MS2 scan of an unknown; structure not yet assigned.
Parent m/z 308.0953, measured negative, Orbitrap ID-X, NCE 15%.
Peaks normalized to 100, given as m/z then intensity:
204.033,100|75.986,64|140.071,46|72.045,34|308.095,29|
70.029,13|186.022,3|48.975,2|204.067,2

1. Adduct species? [M-H]-
2. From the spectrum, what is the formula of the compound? C15H19NO4S
3. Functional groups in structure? alcohol, sulfonamide, benzene ring, furan
4. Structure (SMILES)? CC(O)(CNS(=O)(=O)CCc1ccccc1)c1ccco1
